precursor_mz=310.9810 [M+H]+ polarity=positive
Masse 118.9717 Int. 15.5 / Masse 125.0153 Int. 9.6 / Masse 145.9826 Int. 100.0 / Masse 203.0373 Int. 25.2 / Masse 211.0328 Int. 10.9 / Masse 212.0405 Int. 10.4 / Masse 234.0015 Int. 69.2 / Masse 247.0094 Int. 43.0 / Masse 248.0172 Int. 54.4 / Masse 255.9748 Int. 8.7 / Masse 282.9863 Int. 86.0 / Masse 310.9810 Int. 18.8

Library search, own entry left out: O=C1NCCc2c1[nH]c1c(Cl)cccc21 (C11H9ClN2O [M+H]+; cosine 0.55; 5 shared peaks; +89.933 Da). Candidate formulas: C13H8Cl2N2OS (+0.9 ppm), C10H7N4O2PS2 (-3.5 ppm), C10H6Cl2F2N2O3 (+4.4 ppm); 37 CHNOPSFCl formulas within 5 ppm. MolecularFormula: C13H8Cl2N2OS. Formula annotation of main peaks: 282.9863 C12H9Cl2N2S+, 234.0015 C11H7ClN2S+, 145.9826 C5H5ClNS+. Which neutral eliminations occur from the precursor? CO (carbon monoxide) to 282.9863. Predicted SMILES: O=C1CN=C(c2ccccc2Cl)c2cc(Cl)sc2N1. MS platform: Orbitrap ID-X. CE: NCE 45.
